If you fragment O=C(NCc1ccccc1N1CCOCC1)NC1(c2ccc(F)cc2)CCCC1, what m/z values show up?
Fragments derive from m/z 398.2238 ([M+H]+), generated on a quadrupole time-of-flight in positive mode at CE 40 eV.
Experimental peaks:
176.108:100 164.106:20[C10H14NO+] 163.092:20[C11H12F+] 109.045:18[C7H6F+] 146.097:9[C10H12N+] 148.113:8[C10H14N+] 219.113:4[C12H15N2O2+] 118.066:3[C8H8N+]
